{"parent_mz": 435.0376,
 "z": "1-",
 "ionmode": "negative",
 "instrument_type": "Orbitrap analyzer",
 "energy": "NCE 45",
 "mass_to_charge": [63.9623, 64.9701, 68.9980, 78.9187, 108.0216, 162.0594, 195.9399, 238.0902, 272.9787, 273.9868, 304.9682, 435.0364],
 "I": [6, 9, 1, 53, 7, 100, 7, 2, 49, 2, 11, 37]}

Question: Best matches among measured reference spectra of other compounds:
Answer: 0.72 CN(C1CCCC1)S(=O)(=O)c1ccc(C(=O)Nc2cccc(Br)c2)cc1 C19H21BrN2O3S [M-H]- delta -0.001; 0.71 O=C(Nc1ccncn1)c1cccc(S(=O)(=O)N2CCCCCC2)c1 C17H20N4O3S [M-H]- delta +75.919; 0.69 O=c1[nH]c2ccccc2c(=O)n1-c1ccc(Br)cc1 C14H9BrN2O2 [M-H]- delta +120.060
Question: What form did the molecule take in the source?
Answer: [M-H]-
Question: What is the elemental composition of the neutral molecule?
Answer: C19H21BrN2O3S
Question: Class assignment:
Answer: Benzene and substituted derivatives / Anilides
Question: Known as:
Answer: AK-7
Question: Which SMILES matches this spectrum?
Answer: O=C(Nc1cccc(Br)c1)c1cccc(S(=O)(=O)N2CCCCCC2)c1
